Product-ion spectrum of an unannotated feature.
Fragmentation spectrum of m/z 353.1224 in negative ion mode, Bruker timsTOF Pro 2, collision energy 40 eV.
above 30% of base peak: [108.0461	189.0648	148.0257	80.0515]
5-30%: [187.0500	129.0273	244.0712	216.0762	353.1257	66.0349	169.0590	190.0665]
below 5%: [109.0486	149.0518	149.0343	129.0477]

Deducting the [M-H]- adduct from the precursor gives 353.1224 + 1.0073 = 354.1297 Da.
formula_candidates=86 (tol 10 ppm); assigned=C16H17F3N4O2; error=-1.9 ppm; rdbe=9
Explaining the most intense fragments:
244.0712 C10H9F3N3O-, loss of C6H7NO
216.0762 C9H9F3N3-, loss of C7H7NO2
189.0648 C8H8F3N2-, loss of C8H8N2O2
187.0500 C8H6F3N2-, loss of C8H10N2O2
149.0518 C8H6FN2-, loss of C8H10F2N2O2
149.0343 C5H4F3N2-, loss of C11H12N2O2
148.0257 C5H3F3N2-, loss of C11H13N2O2
129.0273 C5H3F2N2-, loss of C11H13FN2O2
66.0349 C4H4N-, loss of C12H12F3N3O2
The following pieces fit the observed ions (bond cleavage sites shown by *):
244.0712 *C(=O)NCC1CCc2nc(C(F)(F)F)cn2C1
216.0762 *NCC1CCc2nc(C(F)(F)F)cn2C1
189.0648 *C1CCc2nc(C(F)(F)F)cn2C1
187.0500 *C1CCc2nc(C(F)(F)F)cn2C1
Verdict: Cn1ccc(C(=O)NCC2CCc3nc(C(F)(F)F)cn3C2)cc1=O (formula C16H17F3N4O2).
A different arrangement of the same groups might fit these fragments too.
